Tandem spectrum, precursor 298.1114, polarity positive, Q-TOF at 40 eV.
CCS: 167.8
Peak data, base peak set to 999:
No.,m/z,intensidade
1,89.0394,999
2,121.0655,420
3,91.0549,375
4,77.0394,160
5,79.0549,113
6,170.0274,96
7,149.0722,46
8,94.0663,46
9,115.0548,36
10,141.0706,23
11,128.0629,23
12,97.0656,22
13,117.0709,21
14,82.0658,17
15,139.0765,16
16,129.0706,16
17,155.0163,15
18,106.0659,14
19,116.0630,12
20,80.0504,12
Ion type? [M+H]+. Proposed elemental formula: C14H19NO4S. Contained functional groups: alcohol, methoxy, sulfonamide, benzene ring, piperidine, pyrrolidine. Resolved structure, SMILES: COCc1cccc(S(=O)(=O)N2CC3C(CO)C3C2)c1.
